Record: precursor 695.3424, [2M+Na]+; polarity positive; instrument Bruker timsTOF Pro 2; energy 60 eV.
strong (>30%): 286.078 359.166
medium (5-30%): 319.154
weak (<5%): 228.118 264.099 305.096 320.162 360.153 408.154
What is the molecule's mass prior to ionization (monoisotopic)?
336.1762
Which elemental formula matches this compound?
C17H22F2N4O
